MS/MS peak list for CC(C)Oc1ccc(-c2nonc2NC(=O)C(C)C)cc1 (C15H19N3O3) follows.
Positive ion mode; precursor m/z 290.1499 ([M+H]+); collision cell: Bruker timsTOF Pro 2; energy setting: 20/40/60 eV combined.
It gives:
Masse 119.038 Int. 100
Masse 121.029 Int. 55
Masse 149.048 Int. 14
Masse 161.084 Int. 20
Masse 178.087 Int. 11
Masse 217.098 Int. 31
Masse 218.106 Int. 74
Masse 260.153 Int. 94
Collision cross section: 173.1
